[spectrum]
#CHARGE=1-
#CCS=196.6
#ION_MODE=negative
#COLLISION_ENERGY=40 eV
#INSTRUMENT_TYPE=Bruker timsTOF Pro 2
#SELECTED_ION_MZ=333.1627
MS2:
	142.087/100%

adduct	[M-H]-
formula	C18H23FN2O3
smiles	Fc1cccc2c1CCCC2NC(=O)N1CCC(C(=O)O)C(C)C1
